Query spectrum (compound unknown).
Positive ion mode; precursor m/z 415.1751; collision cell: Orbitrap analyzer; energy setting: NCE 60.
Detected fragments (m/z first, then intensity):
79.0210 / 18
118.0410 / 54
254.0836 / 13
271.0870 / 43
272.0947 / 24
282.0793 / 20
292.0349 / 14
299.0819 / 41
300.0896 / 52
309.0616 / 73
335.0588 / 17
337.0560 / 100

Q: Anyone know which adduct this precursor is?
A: [M+Na]+
Q: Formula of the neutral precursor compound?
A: C22H24N4O3
Q: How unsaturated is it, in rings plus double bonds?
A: 13
Q: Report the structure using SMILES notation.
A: Cc1cnc(OCC23CCCC2CN(C(=O)Cc2noc4ccccc24)C3)nc1
